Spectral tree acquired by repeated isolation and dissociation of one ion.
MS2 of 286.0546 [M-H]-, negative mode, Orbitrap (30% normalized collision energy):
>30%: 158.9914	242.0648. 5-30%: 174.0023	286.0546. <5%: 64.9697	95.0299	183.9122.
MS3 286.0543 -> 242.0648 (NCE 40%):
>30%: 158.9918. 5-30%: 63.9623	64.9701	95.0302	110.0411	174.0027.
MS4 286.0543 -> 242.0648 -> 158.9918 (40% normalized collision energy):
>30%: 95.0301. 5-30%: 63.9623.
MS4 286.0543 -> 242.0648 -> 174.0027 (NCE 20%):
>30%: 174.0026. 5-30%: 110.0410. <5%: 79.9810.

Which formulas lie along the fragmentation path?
C12H13FNO4S- -(CO2)-> C11H13FNO2S- -(C5H9N)-> C6H4FO2S-
C12H13FNO4S- -(CO2)-> C11H13FNO2S- -(C5H8)-> C6H5FNO2S-
{"formula": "C12H14FNO4S", "smiles": "O=C(O)C1CCN(S(=O)(=O)c2ccc(F)cc2)CC1"}
